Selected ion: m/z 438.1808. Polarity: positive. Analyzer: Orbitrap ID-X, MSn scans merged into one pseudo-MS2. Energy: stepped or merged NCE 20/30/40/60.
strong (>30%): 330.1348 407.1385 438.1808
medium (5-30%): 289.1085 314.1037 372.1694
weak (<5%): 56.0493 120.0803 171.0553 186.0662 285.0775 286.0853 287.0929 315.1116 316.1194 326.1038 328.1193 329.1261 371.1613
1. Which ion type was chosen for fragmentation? [M+H]+
2. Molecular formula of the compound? C22H24ClN7O
3. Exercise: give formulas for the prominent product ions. 407.1385 C21H20ClN6O+; 330.1348 C19H16N5O+; 314.1037 C18H12N5O+; 289.1085 C17H13N4O+
4. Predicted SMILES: CNC(=O)c1ccccc1Nc1nc(Nc2ccc(N3CCNCC3)cc2)ncc1Cl
